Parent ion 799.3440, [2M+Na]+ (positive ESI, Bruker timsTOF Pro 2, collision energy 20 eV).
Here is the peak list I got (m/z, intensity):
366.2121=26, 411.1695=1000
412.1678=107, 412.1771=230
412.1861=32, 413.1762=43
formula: C24H24N2O3
